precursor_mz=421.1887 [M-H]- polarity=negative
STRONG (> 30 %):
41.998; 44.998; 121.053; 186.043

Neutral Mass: 422.1954
Formula: C23H26N4O4
Fragments: 41.998 CNO-
Smiles: CCOc1ccc(-c2ccc(=O)n(CCNC(=O)Nc3cc(C)ccc3OC)n2)cc1
Instrument: Orbitrap ID-X
Collision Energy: NCE 60%
